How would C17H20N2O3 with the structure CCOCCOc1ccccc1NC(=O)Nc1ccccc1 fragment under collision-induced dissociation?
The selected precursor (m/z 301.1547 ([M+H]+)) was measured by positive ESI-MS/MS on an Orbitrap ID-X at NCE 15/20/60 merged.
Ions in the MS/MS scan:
M/Z: 45.0333,73.0643,91.0538,92.0491,94.0647,108.0440,136.0753,182.1176
height: 289,92,68,135,368,79,353,1000
ann: C2H5O+,C4H9O+,C7H7+,C6H6N+,C6H8N+,C6H6NO+,C8H10NO+,C10H16NO2+
